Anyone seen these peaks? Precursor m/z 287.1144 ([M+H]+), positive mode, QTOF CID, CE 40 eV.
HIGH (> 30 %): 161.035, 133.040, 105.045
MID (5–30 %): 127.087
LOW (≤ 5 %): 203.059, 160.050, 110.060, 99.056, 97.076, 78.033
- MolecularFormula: C14H14N4O3
- Give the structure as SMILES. O=c1[nH]c2cccc(-c3nc(C4CCCOC4)no3)c2[nH]1
